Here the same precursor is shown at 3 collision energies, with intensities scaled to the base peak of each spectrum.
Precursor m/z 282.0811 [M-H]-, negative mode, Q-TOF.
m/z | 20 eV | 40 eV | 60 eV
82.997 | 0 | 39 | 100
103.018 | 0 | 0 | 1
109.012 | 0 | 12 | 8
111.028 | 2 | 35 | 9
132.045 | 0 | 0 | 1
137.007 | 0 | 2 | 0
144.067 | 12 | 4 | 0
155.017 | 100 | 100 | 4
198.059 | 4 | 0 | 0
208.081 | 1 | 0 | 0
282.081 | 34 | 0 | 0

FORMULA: C13H17NO4S
SMILES: O=C(O)CC1CN(C(=O)CCc2cccs2)CCO1
